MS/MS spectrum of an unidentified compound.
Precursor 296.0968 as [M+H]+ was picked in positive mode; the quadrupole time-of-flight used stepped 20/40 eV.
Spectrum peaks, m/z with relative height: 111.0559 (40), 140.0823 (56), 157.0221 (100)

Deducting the [M+H]+ adduct from the precursor gives 296.0968 - 1.0073 = 295.0895 Da.
Mass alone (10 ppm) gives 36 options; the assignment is C14H15ClFN3O, error +2.6 ppm, RDBE 8.
What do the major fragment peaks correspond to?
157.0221 C8H7ClF+, loss of C6H9N3O
140.0823 C6H10N3O+, loss of C8H6ClF
111.0559 C5H7N2O+, loss of C9H9ClFN
Putative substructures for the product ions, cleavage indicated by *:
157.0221 *C(C)c1ccc(F)cc1Cl
140.0823 *NCc1nnc(C2CC2)o1
111.0559 *c1nnc(C2CC2)o1
The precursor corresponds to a C14H15ClFN3O species with structure CC(NCc1nnc(C2CC2)o1)c1ccc(F)cc1Cl.
